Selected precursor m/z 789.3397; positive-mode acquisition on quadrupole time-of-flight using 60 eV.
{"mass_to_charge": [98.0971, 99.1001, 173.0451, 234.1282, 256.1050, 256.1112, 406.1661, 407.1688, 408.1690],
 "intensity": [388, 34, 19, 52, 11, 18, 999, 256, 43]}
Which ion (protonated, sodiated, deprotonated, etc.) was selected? [2M+Na]+. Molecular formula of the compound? C20H22FN5O2. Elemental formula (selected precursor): C40H44F2N10NaO4+. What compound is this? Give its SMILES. Cn1cc(-c2nc(C3CCCCCN3C(=O)Cc3ccccc3F)no2)cn1.
